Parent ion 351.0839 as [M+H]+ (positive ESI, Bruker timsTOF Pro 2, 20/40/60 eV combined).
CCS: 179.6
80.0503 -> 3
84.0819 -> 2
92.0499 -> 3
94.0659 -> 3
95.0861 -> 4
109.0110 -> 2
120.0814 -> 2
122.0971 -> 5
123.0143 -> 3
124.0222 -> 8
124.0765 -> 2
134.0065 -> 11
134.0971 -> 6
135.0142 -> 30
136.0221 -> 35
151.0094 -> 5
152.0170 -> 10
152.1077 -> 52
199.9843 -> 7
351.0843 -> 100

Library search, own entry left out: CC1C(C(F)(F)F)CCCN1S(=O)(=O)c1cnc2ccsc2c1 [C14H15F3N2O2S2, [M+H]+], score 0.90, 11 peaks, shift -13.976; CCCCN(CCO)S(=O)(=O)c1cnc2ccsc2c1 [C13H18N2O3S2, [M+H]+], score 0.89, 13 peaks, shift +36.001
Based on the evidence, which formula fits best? C16H18N2O3S2
Annotate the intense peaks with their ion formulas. 152.1077 C9H14NO+; 152.0170 C7H6NOS+; 136.0221 C7H6NS+; 135.0142 C7H5NS+; 134.0065 C7H4NS+
SMILES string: O=S(=O)(c1cnc2ccsc2c1)N1CC2(CCC2)C2COCC21
